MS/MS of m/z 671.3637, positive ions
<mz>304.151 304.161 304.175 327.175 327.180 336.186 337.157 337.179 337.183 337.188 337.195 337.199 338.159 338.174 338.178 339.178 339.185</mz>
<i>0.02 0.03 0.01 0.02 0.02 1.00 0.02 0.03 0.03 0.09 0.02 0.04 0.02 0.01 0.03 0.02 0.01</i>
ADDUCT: [2M+H]+
FORMULA: C16H25N5OS
GROUPS: methoxy, tertiary amine, thiazole
SMILES: COC(C)c1nc(CN2CCn3c(nnc3C(C)(C)C)C2)cs1
INSTRUMENT: Bruker timsTOF Pro 2
COLLISION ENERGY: 40 eV
CCS: 264.6
